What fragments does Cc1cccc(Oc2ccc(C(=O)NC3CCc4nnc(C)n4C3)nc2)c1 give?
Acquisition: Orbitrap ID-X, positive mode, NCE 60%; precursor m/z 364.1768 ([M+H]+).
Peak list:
strong (>30%): 129.0697 136.0868 202.0860
medium (5-30%): 68.0494 95.0603 96.0443 156.0806 184.0756
